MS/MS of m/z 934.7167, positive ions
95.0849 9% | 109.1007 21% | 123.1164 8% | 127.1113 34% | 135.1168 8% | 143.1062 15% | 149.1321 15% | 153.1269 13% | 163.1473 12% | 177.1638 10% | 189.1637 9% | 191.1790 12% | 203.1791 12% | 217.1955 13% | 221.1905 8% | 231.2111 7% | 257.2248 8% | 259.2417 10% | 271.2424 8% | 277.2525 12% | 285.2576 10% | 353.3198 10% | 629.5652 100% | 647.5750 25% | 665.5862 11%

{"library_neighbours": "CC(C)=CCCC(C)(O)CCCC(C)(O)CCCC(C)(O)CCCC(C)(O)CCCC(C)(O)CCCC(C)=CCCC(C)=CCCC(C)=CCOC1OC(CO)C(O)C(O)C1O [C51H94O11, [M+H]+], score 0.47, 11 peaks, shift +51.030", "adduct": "[M+NH4]+", "formula": "C51H96O13", "fragments": "277.2525 C19H33O+; 217.1955 C16H25+; 203.1791 C15H23+; 191.1790 C14H23+; 153.1269 C10H17O+; 149.1321 C11H17+; 127.1113 C8H15O+; 109.1007 C8H13+", "groups": "alcohol, glycoside, prenyl", "smiles": "CC(C)=CCCC(C)(O)CCCC(C)(O)CCCC(C)(O)CCCC(C)(O)CCCC(C)(O)CCCC(C)(O)C(O)CCC(C)=CCCC(C)=CCOC1OC(CO)C(O)C(O)C1O", "instrument": "Orbitrap ID-X", "collision_energy": "NCE 15"}
